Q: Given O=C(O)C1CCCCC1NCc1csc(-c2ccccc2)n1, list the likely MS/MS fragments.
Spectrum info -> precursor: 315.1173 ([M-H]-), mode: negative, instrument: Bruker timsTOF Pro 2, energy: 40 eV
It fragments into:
Big peaks: 86.006 135.027 160.022 168.084 | Mid-size peaks: 69.988 125.061 161.030 189.049
CCS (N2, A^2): 266.7
